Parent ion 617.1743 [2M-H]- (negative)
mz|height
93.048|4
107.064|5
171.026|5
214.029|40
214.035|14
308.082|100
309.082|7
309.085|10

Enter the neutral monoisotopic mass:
309.0896
Neutral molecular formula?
C12H15N5O3S
Peak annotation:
214.029 C7H8N3O3S-
Annotated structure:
CNS(=O)(=O)c1ccc(C(=O)NC(C)c2cc[nH]n2)cn1
Instrument:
Bruker timsTOF Pro 2
CE:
stepped 20/40/60 eV
Collision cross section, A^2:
235.2
